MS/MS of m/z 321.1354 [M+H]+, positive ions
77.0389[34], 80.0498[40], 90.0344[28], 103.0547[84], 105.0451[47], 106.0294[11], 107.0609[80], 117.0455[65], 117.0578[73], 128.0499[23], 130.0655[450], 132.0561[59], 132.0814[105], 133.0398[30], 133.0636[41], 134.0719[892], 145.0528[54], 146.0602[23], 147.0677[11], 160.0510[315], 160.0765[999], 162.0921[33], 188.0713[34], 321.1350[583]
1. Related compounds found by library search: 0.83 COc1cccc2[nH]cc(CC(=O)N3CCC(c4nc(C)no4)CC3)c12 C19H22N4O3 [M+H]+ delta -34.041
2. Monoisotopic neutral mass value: 320.1273
3. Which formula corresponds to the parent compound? C18H16N4O2
4. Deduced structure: COc1cccc2[nH]cc(CC(=O)Nc3cccc4cn[nH]c34)c12
5. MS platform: Bruker timsTOF Pro 2
6. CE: stepped 20/40/60 eV
7. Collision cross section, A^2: 182.6
